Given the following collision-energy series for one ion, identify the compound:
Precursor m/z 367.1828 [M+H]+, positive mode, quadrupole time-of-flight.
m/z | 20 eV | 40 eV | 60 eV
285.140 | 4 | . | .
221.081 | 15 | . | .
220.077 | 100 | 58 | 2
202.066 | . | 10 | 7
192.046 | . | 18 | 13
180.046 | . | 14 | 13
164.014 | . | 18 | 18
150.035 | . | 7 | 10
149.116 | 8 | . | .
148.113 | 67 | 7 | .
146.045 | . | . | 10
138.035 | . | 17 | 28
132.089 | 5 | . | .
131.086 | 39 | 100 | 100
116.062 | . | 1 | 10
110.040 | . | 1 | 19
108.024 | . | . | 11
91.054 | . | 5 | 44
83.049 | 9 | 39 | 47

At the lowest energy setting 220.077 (C12H11FNO2+) is the base peak; at the highest, 131.086 (C10H11+) is.
Question: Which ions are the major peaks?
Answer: 220.077 C12H11FNO2+; 202.066 C12H9FNO+; 192.046 C10H7FNO2+; 180.046 C9H7FNO2+; 164.014 C8H3FNO2+; 150.035 C8H5FNO+; 148.113 C10H14N+; 138.035 C7H5FNO+
Question: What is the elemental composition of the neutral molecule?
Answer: C22H23FN2O2
Question: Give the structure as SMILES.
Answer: CC1CC1C(=O)Nc1ccc(F)cc1C(=O)NC1CCc2ccccc2C1
